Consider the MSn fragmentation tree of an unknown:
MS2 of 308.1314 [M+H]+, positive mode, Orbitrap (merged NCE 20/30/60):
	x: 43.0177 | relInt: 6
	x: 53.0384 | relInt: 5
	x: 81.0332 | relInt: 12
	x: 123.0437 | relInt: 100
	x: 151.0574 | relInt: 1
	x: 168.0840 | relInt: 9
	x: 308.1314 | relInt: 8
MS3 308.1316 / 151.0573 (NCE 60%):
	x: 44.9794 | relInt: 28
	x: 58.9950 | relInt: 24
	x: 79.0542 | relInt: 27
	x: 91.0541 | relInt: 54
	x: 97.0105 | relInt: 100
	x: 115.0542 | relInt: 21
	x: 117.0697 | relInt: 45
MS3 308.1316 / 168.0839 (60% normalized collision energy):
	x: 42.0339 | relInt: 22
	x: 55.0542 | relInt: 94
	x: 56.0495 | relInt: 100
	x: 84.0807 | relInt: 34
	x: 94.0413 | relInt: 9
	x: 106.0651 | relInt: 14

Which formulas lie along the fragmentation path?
C16H22NO3S+, minus C7H11NO3 gives C9H11S+
C16H22NO3S+, minus C7H8O3 gives C9H14NS+
Neutral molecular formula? C16H21NO3S
Best-matching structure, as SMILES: Cc1cc(C(=O)NCCC(CCO)c2cccs2)c(C)o1
